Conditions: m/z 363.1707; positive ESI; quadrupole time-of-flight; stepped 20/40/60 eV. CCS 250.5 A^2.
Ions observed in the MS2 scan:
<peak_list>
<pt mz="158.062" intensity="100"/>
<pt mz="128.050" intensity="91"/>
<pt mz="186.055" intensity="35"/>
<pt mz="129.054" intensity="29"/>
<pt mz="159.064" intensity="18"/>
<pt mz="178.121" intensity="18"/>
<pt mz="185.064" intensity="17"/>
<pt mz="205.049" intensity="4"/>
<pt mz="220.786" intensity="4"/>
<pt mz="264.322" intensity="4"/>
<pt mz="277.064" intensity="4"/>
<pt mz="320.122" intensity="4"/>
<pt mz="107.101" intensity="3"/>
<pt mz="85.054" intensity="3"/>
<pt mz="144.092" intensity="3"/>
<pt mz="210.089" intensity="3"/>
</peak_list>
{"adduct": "[M+H]+", "neutral_mass": "362.1630", "fragments": "186.055 C11H8NO2+, 178.121 C11H16NO+, 144.092 C11H12+, 128.050 C9H6N+", "formula": "C22H22N2O3", "rdbe": "13", "groups": "amide, methoxy, benzene ring, pyridine", "smiles": "COc1ccc2c(c1)CCCN(C(=O)Cn1ccc3ccccc3c1=O)C2"}
